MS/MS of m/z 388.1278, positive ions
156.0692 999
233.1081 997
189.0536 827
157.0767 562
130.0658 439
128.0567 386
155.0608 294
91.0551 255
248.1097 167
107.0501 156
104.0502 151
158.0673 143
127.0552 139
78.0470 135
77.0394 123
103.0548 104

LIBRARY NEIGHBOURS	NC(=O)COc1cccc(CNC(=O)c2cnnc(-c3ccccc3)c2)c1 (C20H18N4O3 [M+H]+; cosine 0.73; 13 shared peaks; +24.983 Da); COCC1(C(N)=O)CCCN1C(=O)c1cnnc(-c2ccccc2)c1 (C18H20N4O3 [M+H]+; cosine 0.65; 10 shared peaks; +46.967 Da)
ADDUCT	[M+H]+
FORMULA	C20H16F3N3O2
FRAGMENTS	189.0536 C9H8F3O+, 155.0608 C10H7N2+
SMILES	O=C(NCc1cccc(OCC(F)(F)F)c1)c1cnnc(-c2ccccc2)c1
INSTRUMENT	Bruker timsTOF Pro 2
COLLISION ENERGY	60 eV
CCS	193.2
